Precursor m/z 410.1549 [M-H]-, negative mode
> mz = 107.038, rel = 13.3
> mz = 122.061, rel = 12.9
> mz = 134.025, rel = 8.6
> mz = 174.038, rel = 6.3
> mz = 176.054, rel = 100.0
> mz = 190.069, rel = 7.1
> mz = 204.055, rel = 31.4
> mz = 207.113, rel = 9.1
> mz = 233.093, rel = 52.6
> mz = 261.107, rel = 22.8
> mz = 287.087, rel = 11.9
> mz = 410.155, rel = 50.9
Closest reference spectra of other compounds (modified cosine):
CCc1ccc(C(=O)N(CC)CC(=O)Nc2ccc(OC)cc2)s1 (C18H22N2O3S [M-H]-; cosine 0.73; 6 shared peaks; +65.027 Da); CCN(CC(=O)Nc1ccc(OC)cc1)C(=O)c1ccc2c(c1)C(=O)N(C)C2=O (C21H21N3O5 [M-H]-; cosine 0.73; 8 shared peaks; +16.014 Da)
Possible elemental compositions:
C17H28F3N3OS2 (-1.0 ppm), C22H25N3O3S (+1.2 ppm), C22H28ClF2NS (+5.5 ppm), C17H23F2N7OS (-7.6 ppm), C10H22F5N9OS (+8.2 ppm); 126 CHNOPSFCl formulas within 10 ppm
Which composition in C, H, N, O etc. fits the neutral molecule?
C22H25N3O3S
Seeing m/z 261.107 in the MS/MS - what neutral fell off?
C8H7NO2
Give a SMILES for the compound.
O=C(c1sc2nc(C)cc(C)c2c1C)N(CC)CC(=O)Nc1cccc(OC)c1
Instrument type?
Bruker timsTOF Pro 2
Energy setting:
stepped 20/40/60 eV
CCS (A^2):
202.2
